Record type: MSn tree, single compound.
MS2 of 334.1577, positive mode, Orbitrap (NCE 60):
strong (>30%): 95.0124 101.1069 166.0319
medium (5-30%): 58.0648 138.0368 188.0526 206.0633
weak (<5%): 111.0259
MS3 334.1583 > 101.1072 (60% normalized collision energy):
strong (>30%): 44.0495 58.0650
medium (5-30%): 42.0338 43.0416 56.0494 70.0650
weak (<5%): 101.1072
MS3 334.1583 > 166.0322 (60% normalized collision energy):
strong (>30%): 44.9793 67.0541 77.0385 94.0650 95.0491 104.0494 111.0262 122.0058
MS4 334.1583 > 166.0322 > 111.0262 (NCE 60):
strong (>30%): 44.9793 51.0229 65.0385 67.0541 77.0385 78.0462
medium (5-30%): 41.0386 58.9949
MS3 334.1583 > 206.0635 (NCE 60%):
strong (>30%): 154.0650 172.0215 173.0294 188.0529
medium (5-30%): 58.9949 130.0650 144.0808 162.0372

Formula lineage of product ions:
C17H24N3O2S+ -(C12H11NO2S)-> C5H13N2+
C17H24N3O2S+ -(C9H16N2O)-> C8H8NOS+ -(C2HNO)-> C6H7S+
C17H24N3O2S+ -(C6H12N2O)-> C11H12NOS+
Question: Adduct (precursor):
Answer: [M+H]+
Question: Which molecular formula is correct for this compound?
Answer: C17H23N3O2S
Question: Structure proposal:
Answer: Cc1sc(NC(=O)c2ccco2)c(CN2CCN(C)CC2)c1C
